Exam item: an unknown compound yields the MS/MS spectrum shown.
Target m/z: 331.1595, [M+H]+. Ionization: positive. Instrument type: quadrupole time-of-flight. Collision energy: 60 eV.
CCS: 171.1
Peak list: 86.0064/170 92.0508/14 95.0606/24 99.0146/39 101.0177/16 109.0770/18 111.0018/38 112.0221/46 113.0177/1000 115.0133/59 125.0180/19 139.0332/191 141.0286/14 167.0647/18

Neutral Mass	330.1514
Fragments	139.0332 C6H7N2S+, 113.0177 C4H5N2S+, 86.0064 C3H4NS+
Formula	C17H22N4OS
Groups	amide, aniline nitrogen, benzene ring, piperidine, thiazole
Smiles	CCC(=O)Nc1cccc(NC2CCN(c3nccs3)CC2)c1
